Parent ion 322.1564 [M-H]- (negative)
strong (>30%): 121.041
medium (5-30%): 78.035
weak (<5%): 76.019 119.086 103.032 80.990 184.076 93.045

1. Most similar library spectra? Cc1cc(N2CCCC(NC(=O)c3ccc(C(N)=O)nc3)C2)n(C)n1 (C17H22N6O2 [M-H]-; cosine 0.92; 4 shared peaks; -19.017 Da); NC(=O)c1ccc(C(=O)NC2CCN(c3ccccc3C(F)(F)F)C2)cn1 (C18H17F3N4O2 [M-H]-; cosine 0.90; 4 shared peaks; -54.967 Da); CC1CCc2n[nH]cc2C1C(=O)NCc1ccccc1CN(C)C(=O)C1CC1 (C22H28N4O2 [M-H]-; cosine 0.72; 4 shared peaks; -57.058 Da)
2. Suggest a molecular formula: C19H21N3O2
3. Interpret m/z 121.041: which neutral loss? C13H15NO
4. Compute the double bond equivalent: 11
5. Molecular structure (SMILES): c1nc(C(N)=O)ccc1C(=O)NC1CCc2ccc(C(C)C)cc21
6. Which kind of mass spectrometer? Bruker timsTOF Pro 2
7. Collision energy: 60 eV
8. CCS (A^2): 187.6
